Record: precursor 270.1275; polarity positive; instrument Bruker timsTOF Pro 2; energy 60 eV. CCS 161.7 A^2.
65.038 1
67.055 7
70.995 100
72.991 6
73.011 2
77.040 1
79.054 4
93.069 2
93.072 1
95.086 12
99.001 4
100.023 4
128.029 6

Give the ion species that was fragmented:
[M+H]+
Determine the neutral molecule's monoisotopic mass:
269.1198
Formulas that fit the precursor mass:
C12H19N3O2S (+1.6 ppm), C13H20NO3P (+8.0 ppm), C14H17F2NO2 (-9.3 ppm); 19 CHNOPSFCl formulas within 10 ppm
What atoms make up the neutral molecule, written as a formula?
C12H19N3O2S
Proposed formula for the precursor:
C12H20N3O2S+
Give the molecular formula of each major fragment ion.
128.029 C4H6N3S+, 95.086 C7H11+, 67.055 C5H7+
Q: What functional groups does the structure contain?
ester; methoxy; secondary amine
2D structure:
COC(=O)C1(CNCc2csnn2)CCCCC1
